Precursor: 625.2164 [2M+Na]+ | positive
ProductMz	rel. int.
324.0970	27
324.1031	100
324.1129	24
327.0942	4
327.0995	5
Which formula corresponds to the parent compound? C14H20FNO3S. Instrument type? Bruker timsTOF Pro 2. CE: 20 eV. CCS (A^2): 245.6.
